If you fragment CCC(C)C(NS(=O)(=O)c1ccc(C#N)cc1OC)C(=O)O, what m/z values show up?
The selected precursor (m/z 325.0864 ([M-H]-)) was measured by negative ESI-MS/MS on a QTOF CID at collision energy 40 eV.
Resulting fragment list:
>30%:
102.0357, 132.0332
5-30%:
132.0457, 211.0188
<5%:
77.9660, 133.0168, 147.0560
